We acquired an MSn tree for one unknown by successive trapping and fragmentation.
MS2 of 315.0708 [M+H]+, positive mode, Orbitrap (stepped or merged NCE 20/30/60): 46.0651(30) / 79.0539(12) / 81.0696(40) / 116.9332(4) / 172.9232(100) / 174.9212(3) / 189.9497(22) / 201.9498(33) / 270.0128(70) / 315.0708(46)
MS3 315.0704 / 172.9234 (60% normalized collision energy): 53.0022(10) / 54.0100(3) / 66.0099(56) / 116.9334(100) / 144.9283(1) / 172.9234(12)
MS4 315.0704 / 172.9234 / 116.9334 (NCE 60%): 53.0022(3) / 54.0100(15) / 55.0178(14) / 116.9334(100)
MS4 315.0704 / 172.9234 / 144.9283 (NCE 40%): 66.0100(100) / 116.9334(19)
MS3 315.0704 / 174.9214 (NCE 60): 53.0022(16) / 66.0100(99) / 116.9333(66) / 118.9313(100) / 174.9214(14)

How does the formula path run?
C13H20BrN2O2+, minus C8H18N2 gives C5H2BrO2+, minus C2O2 gives C3H2Br+
C13H20BrN2O2+, minus C8H18N2 gives C5H2BrO2+, minus CO gives C4H2BrO+
FORMULA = C13H19BrN2O2
SMILES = CN(C)C1(CNC(=O)c2ccc(Br)o2)CCCC1
